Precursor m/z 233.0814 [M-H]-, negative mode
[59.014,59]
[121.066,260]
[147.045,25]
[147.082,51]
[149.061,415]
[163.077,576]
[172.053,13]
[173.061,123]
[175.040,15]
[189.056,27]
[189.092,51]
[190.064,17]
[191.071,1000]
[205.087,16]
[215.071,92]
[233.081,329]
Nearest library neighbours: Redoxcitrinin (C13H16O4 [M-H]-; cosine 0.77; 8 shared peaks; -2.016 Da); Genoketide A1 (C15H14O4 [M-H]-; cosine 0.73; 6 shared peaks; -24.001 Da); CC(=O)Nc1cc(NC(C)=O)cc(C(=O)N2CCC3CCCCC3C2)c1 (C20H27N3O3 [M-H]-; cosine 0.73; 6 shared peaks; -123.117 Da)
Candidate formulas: C11H16F2OS (-1.4 ppm), C13H14O4 (-2.3 ppm), C8H14F4O3 (+3.3 ppm), C6H11FN6O3 (+4.3 ppm); 7 CHNOPSFCl formulas within 5 ppm
Neutral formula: C13H14O4
Which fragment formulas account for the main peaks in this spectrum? 215.071 C13H11O3-, 191.071 C11H11O3-, 189.092 C12H13O2-, 173.061 C11H9O2-, 163.077 C10H11O2-, 149.061 C9H9O2-, 147.082 C10H11O-, 121.066 C8H9O-
Can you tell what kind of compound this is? Benzenoids / Tetralins
Origin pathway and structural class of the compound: Polyketides > Naphthalenes > Naphthalenones
Canonical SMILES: CC(=O)c1c(O)cc2c(c1C)C(=O)CC(O)C2
What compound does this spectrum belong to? GTRI-02
The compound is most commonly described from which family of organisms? Streptomycetaceae
Instrument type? Orbitrap ID-X
Collision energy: NCE 45%
